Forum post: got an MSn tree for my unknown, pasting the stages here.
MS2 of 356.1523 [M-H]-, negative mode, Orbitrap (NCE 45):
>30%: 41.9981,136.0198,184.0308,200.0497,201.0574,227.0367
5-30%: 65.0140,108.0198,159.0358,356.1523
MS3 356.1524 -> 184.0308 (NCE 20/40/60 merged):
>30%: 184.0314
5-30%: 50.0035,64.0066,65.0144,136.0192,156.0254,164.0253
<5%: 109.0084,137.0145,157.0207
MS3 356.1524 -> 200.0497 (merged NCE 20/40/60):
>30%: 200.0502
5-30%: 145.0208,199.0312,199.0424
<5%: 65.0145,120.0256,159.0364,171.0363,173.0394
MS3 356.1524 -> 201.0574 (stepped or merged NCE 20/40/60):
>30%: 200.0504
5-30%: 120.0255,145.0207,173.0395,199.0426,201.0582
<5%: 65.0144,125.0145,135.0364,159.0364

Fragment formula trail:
C18H19FN5O2- -(C8H16N2O2)-> C10H3FN3-
C18H19FN5O2- -(C8H13NO2)-> C10H6FN4-
What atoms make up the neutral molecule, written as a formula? C18H20FN5O2. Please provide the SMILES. N#Cc1c(F)cccc1-n1ccc(NC(=O)N2CCC(CCO)CC2)n1.
